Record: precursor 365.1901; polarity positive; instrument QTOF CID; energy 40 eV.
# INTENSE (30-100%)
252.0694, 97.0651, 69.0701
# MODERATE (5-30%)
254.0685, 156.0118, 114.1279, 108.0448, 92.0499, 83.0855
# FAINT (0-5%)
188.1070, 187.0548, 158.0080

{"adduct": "[M+H]+", "formula": "C19H28N2O3S", "precursor_ion": "C19H29N2O3S+", "fragments": "252.0694 C12H14NO3S+; 156.0118 C6H6NO2S+; 114.1279 C7H16N+; 97.0651 C6H9O+; 92.0499 C6H6N+; 83.0855 C6H11+; 69.0701 C5H9+", "groups": "amide, sulfonamide, benzene ring", "smiles": "CN(C1CCCCC1)S(=O)(=O)c1ccccc1NC(=O)C1CCCC1", "name": "N-{2-[cyclohexyl(methyl)sulfamoyl]phenyl}cyclopentanecarboxamide"}
